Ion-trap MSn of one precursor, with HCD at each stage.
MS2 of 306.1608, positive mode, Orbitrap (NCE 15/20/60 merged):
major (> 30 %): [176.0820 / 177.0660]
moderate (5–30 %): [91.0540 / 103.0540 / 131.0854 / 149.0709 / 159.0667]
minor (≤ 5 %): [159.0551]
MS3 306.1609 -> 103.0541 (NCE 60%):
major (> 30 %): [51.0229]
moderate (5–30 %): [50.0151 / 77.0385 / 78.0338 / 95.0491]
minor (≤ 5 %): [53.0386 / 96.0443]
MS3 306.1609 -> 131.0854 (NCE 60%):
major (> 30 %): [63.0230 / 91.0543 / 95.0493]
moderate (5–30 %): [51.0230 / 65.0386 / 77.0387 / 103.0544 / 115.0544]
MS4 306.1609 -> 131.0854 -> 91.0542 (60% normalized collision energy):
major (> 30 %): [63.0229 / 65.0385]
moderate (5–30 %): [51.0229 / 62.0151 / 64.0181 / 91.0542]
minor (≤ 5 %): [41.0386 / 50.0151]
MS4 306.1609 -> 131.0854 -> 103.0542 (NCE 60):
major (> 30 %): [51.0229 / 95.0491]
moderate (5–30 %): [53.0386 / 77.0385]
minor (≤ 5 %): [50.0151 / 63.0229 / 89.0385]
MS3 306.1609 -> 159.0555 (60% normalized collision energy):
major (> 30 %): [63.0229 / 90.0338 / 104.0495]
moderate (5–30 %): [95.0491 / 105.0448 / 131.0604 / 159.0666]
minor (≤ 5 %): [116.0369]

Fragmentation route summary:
C19H20N3O+ -(C11H13N3O)-> C8H7+
C19H20N3O+ -(C9H9N3O)-> C10H11+ -(C3H4)-> C7H7+
C19H20N3O+ -(C9H9N3O)-> C10H11+ -(C2H4)-> C8H7+
C19H20N3O+ -(C10H13N)-> C9H7N2O+
adduct	[M+H]+
formula	C19H19N3O
smiles	Cc1nc2c(C(=O)NC3(c4ccccc4)CCC3)cccc2[nH]1
